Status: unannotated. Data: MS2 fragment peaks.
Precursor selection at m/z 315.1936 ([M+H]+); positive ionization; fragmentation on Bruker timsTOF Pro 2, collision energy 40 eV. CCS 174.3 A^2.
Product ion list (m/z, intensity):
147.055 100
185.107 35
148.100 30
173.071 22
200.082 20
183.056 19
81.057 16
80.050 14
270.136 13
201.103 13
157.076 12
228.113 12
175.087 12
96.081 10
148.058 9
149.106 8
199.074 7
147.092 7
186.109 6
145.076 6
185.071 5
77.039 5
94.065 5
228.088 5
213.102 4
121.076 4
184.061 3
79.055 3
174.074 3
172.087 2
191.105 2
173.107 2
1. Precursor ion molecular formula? C16H23N6O+
2. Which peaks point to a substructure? 77.039 = phenyl
3. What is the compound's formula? C16H22N6O
4. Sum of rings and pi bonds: 9
5. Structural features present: aniline nitrogen, urea, benzene ring
6. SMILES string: CC(C)n1cc(CNc2ccc3c(c2)N(C(N)=O)CCC3)nn1
